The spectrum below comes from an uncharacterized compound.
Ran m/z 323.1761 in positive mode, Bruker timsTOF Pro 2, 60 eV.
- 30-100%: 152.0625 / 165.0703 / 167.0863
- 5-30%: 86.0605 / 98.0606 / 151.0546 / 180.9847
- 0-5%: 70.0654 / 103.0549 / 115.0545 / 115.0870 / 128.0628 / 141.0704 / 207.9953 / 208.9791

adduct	[M+H]+
formula	C20H22N2O2
groups	amide; benzene ring; pyrrolidine
smiles	NC(=O)C1CCN(C(=O)CC(c2ccccc2)c2ccccc2)C1
